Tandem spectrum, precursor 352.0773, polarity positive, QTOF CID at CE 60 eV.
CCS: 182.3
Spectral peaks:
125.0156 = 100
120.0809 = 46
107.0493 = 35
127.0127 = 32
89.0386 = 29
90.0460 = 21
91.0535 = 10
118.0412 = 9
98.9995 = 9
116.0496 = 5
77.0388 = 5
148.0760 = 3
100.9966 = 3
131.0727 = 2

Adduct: [M+H]+
Formula: C17H18ClNO3S
Groups: amide; benzene ring; aryl chloride
Smiles: CN(Cc1cccc(Cl)c1)C(=O)c1ccc(CS(C)(=O)=O)cc1
Name: N-[(3-chlorophenyl)methyl]-4-(methanesulfonylmethyl)-N-methylbenzamide
